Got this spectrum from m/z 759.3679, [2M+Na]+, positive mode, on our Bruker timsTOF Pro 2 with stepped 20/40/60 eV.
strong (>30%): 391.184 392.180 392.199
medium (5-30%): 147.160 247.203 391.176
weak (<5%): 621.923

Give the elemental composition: C22H25FN2O2
